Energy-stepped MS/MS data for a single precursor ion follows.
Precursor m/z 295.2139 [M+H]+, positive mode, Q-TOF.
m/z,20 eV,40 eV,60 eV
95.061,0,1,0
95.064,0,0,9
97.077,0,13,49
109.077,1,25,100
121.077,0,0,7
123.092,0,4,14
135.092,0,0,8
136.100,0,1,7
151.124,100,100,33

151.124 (C9H15N2+) is most intense at low collision energy but is overtaken by 109.077 (C6H9N2+) at high collision energy.
FRAGMENTS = 151.124 C9H15N2+, 123.092 C7H11N2+, 109.077 C6H9N2+, 97.077 C5H9N2+
FORMULA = C15H26N4O2
NAME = 3-(2-{[(3-tert-butyl-1-methyl-1H-pyrazol-4-yl)methyl](methyl)amino}ethyl)-1,3-oxazolidin-2-one
SMILES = C1COC(=O)N1CCN(C)Cc1cn(C)nc1C(C)(C)C
